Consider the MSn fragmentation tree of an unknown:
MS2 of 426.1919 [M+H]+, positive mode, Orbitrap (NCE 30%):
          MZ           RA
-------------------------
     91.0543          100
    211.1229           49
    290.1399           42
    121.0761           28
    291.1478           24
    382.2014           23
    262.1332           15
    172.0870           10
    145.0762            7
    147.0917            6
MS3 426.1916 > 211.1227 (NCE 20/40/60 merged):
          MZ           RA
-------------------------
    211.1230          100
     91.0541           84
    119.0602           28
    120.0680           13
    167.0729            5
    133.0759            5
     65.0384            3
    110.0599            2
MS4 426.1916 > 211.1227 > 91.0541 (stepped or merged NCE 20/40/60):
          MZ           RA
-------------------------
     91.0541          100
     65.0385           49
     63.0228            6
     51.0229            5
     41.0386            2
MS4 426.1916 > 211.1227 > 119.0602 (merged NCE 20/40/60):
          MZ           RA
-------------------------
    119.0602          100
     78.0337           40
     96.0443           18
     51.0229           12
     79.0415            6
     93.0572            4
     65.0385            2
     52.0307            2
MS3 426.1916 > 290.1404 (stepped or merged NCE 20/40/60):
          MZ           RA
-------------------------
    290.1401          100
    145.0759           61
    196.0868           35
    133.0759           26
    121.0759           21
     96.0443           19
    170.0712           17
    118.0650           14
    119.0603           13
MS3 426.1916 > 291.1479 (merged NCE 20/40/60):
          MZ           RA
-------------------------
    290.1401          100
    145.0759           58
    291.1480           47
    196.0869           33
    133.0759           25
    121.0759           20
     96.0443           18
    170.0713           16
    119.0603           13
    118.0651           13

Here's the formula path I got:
C25H24N5O2+ -(C8H8O2)-> C17H16N5+
1. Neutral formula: C25H23N5O2
2. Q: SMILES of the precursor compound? O=C(OCc1ccccc1)c1nc2ccccc2nc1N1CCN(c2ccccn2)CC1
3. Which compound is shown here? BENZYL 3-[4-(PYRIDIN-2-YL)PIPERAZIN-1-YL]QUINOXALINE-2-CARBOXYLATE
